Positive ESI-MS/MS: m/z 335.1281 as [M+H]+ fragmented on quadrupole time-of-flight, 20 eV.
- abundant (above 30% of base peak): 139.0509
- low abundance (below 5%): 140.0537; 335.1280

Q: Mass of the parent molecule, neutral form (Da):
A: 334.1197
Q: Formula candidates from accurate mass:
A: C18H19FO5 (-2.5 ppm), C16H19ClN4O2 (+3.5 ppm), C12H21F3O7 (-9.3 ppm); 75 CHNOPSFCl formulas within 10 ppm
Q: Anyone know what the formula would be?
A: C16H19ClN4O2
Q: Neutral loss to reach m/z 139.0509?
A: C10H13ClN2
Q: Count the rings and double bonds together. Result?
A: 9
Q: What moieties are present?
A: amide; methoxy; aniline nitrogen; benzene ring; piperazine; pyrazole; aryl chloride
Q: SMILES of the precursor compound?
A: COc1nn(C)cc1C(=O)N1CCN(c2cccc(Cl)c2)CC1
Q: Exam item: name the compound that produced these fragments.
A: 1-(3-chlorophenyl)-4-(3-methoxy-1-methyl-1H-pyrazole-4-carbonyl)piperazine
